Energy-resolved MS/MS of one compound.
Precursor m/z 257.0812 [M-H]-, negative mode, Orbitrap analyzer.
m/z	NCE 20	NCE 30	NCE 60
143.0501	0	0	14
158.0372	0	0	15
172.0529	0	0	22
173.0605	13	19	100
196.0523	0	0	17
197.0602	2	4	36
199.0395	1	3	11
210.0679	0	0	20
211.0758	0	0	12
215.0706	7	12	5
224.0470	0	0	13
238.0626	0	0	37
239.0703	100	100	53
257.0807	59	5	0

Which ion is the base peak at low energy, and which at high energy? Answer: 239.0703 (C15H11O3-) and 173.0605 (C11H9O2-), respectively.
Give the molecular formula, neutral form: C15H14O4. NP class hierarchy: Polyketides > Naphthalenes > Naphthalenes and derivatives. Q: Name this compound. Beijinchrome D. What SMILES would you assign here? CC(=O)c1c(O)cc2cccc3c2c1CC(C)(O)O3. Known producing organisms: Nocardia beijingensis.
